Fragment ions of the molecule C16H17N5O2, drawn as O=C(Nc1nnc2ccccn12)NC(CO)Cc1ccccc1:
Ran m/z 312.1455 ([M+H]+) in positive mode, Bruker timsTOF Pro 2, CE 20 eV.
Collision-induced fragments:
161.0465 100
135.0674 57
312.1456 24
152.1077 17
117.0709 3
